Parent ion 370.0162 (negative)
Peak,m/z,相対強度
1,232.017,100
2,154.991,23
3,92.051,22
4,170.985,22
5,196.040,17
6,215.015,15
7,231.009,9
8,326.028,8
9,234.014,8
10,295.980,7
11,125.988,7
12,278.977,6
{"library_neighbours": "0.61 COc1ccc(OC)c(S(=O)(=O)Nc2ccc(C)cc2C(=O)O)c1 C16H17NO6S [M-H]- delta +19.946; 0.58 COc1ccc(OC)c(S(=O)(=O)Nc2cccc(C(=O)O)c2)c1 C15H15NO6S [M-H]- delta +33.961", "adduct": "[M-H]-", "formula": "C15H14ClNO6S", "fragments": "326.028 C14H13ClNO4S-, 295.980 C12H7ClNO4S-, 154.991 C7H4ClO2-, 92.051 C6H6N-", "name": "2-(4-chloro-2,5-dimethoxybenzenesulfonamido)benzoic acid", "smiles": "COc1cc(S(=O)(=O)Nc2ccccc2C(=O)O)c(OC)cc1Cl", "instrument": "Bruker timsTOF Pro 2", "collision_energy": "40 eV", "ccs": "176.1"}
